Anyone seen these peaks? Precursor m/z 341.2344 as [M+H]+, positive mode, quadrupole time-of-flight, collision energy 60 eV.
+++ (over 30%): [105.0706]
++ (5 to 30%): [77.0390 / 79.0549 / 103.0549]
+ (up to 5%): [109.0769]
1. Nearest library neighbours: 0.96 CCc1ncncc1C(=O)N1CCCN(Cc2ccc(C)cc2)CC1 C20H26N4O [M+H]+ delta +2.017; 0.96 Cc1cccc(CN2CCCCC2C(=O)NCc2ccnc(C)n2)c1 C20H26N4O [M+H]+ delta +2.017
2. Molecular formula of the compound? C20H28N4O
3. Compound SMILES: Cc1ccc(Cn2nc(C)c(CCC(=O)N3CCC(N)C3)c2C)cc1
